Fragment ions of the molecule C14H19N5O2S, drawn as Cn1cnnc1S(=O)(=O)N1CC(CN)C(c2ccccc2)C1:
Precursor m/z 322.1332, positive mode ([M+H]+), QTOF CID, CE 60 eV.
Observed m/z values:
ms2:
- [84.0562, 23]
- [91.0546, 100]
- [115.0549, 39]
- [116.0619, 23]
- [117.0635, 29]
- [127.0550, 13]
- [128.0626, 49]
- [129.0703, 33]
- [130.0684, 13]
- [131.0864, 12]
- [143.0745, 30]
- [144.0807, 17]
